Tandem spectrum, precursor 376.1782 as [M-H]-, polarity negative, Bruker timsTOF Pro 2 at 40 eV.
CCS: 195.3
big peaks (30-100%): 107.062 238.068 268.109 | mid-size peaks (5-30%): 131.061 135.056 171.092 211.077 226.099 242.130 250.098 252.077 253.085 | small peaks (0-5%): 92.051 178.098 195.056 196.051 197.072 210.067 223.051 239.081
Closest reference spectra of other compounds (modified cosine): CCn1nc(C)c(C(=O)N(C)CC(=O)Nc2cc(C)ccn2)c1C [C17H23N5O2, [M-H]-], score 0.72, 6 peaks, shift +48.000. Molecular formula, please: C21H23N5O2. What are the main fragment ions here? 268.109 C15H14N3O2-, 253.085 C14H11N3O2-, 107.062 C6H7N2-. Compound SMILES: Cc1ccnc(NC(=O)CN(C)C(=O)c2c(C)nn(-c3ccccc3)c2C)c1.
